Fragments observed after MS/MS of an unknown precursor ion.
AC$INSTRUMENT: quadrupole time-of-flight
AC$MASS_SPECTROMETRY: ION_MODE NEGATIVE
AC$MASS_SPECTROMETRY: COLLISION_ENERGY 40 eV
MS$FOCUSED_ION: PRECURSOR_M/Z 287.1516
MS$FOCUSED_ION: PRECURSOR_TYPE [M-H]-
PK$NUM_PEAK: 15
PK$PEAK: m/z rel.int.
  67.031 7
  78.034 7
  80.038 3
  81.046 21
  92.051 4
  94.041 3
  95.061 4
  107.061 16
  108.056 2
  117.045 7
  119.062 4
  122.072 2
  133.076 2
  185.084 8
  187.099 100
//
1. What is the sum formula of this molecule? C15H20N4O2
2. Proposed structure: CCn1ccnc1CN(CCC(=O)O)Cc1cccnc1
3. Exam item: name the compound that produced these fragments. 3-{[(1-ethyl-1H-imidazol-2-yl)methyl][(pyridin-3-yl)methyl]amino}propanoic acid
